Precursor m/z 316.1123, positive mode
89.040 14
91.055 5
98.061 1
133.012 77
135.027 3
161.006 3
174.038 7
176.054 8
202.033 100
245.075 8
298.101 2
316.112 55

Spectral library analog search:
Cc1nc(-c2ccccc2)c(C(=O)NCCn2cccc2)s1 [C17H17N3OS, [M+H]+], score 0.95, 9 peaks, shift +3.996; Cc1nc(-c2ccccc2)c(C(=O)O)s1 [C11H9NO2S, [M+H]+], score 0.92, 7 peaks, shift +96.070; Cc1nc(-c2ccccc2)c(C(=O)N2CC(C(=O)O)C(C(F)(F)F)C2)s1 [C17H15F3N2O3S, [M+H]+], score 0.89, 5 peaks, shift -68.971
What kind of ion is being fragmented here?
[M+H]+
Based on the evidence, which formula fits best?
C16H17N3O2S
Ion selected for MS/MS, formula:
C16H18N3O2S+
SMILES:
Cc1nc(-c2ccccc2)c(C(=O)NC2CCN(C)C2=O)s1
Which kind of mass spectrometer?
Bruker timsTOF Pro 2
Energy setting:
20/40/60 eV combined
CCS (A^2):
174.6
